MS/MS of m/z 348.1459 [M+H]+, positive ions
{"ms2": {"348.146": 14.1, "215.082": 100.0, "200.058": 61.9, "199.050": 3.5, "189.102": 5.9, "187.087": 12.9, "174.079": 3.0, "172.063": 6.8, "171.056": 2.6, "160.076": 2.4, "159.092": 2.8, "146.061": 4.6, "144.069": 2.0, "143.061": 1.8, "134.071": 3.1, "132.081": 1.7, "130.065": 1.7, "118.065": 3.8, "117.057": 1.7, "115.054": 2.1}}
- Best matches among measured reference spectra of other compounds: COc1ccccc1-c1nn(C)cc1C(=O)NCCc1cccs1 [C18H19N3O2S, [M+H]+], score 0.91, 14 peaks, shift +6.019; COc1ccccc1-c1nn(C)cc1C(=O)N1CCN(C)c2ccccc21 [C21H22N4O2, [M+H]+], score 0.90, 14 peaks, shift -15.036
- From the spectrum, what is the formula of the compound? C19H17N5O2
- Which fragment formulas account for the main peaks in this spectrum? 215.082 C12H11N2O2+, 199.050 C11H7N2O2+, 189.102 C11H13N2O+, 187.087 C11H11N2O+, 134.071 C7H8N3+
- SMILES: COc1ccccc1-c1nn(C)cc1C(=O)Nc1cccc2cn[nH]c12
- MS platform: Bruker timsTOF Pro 2
- Which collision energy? stepped 20/40/60 eV
- CCS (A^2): 189.8
